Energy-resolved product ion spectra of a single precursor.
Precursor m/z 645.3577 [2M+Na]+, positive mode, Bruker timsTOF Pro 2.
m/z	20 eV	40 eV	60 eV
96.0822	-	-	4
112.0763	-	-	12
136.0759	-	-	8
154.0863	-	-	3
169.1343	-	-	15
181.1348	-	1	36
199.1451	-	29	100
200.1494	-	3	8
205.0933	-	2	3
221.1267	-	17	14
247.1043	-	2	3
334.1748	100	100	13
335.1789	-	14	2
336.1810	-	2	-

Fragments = 334.1748 C15H25N3NaO4+, 221.1267 C10H18N2NaO2+, 181.1348 C10H17N2O+, 169.1343 C9H17N2O+, 112.0763 C6H10NO+
Formula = C15H25N3O4
Smiles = COCc1cc(CN2CCCC(O)(CC(=O)N(C)C)C2)no1
Name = 2-(3-hydroxy-1-{[5-(methoxymethyl)-1,2-oxazol-3-yl]methyl}piperidin-3-yl)-N,N-dimethylacetamide
